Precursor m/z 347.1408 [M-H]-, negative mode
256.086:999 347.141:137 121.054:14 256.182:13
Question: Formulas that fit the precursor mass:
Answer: C21H20N2O3 (+2.0 ppm), C18H27ClF2S (-2.7 ppm), C11H27ClFN4O3P (-3.6 ppm); 69 CHNOPSFCl formulas within 10 ppm
Question: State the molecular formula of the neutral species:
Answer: C21H20N2O3
Question: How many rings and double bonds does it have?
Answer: 13
Question: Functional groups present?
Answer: amide; benzene ring; pyridine
Question: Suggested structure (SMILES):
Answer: Cc1ccc(C(=O)Nc2ccc(OCc3ccccc3)cc2C)c(=O)[nH]1
Question: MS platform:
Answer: Bruker timsTOF Pro 2
Question: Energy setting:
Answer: 20 eV
Question: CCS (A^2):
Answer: 195.1
